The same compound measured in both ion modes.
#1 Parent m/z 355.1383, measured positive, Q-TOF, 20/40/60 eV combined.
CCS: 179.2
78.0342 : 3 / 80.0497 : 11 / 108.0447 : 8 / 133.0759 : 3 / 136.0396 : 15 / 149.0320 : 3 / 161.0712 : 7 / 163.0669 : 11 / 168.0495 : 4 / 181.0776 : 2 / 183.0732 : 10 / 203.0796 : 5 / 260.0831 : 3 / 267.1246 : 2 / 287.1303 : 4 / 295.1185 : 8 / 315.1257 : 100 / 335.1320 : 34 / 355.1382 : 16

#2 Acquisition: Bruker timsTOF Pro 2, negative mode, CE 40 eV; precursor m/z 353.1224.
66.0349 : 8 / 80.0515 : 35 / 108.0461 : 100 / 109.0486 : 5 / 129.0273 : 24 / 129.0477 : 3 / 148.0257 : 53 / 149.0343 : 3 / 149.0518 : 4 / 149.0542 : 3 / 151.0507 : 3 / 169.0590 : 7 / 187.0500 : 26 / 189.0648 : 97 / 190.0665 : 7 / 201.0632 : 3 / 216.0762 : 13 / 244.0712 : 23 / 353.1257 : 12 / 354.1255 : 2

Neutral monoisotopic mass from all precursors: 354.1310 from 355.1383 as [M+H]+; 354.1297 from 353.1224 as [M-H]-.
formula	C16H17F3N4O2
fragments	from the [M+H]+ precursor, 335.1320 C16H17F2N4O2+; 315.1257 C16H16FN4O2+; 163.0669 C9H8FN2+; 136.0396 C7H6NO2+; 80.0497 C5H6N+
smiles	Cn1ccc(C(=O)NCC2CCc3nc(C(F)(F)F)cn3C2)cc1=O
